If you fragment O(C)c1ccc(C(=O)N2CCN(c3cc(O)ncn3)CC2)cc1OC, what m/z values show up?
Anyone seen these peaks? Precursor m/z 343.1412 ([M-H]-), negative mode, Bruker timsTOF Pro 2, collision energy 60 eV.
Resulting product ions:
m/z: 66.0349; Int: 0.08 <C4H4N->
m/z: 91.0301; Int: 0.10 <C5H3N2->
m/z: 93.0347; Int: 0.24 <C6H5O->
m/z: 93.0446; Int: 0.14 <C5H5N2->
m/z: 94.0315; Int: 0.10 <C5H4NO->
m/z: 105.0209; Int: 0.13
m/z: 106.0435; Int: 0.07
m/z: 107.0146; Int: 0.18
m/z: 107.0259; Int: 0.12 <C5H3N2O->
m/z: 109.0401; Int: 0.22 <C5H5N2O->
m/z: 120.0199; Int: 0.04 <C5H2N3O->
m/z: 122.0358; Int: 0.31 <C5H4N3O->
m/z: 134.0375; Int: 0.36 <C6H4N3O->
m/z: 136.0522; Int: 1.00 <C6H6N3O->
m/z: 161.0485; Int: 0.08 <C7H5N4O->
m/z: 163.0275; Int: 0.15
m/z: 173.0258; Int: 0.11 <C10H5O3->
m/z: 173.0361; Int: 0.07
m/z: 177.0429; Int: 0.45 <C7H5N4O2->
m/z: 192.0648; Int: 0.12 <C10H10NO3->
